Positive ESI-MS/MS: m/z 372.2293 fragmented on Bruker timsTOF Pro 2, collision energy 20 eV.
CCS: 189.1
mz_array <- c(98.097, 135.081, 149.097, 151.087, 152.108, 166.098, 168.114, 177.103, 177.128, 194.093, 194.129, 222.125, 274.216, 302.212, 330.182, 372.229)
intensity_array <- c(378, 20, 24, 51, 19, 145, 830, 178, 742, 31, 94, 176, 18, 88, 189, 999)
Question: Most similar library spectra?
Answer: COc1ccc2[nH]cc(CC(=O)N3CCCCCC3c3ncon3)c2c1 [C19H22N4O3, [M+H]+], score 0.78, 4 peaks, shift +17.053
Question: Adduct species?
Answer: [M+H]+
Question: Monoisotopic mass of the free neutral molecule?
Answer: 371.2209
Question: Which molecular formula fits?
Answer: C21H29N3O3
Question: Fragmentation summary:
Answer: 177.128 C12H17O+; 168.114 C8H14N3O+; 98.097 C6H12N+
Question: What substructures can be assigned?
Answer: amide, benzene ring
Question: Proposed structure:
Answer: Cc1ccc(C(C)C)c(OC(C)C(=O)N2CCCCCC2c2ncon2)c1
